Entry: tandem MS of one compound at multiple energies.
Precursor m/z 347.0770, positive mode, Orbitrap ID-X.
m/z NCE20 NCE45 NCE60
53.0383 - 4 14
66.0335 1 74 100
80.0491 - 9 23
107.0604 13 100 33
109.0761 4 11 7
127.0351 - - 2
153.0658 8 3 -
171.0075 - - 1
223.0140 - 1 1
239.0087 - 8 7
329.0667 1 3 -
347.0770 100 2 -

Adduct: [M+H]+
Fragments: 109.0761 C6H9N2+; 107.0604 C6H7N2+
Formula: C16H12F2N4OS
Smiles: c1(F)ccc(-c2csc(NC(=O)c3ncnc(C)c3C)n2)c(F)c1
